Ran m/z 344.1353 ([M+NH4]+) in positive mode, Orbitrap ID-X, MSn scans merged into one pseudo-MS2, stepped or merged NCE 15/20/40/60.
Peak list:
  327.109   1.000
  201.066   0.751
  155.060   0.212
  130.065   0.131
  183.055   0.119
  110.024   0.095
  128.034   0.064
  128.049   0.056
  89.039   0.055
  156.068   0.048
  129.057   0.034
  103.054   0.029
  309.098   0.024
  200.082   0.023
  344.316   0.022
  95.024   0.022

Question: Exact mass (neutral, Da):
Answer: 326.1015
Question: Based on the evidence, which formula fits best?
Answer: C16H14N4O4
Question: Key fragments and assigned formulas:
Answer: 327.109 C16H15N4O4+; 201.066 C11H9N2O2+; 183.055 C11H7N2O+; 155.060 C10H7N2+; 110.024 C5H4NO2+
Question: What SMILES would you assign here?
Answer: Cc1ocnc1C(=O)NCc1cccc(-n2ccc(C(=O)O)n2)c1
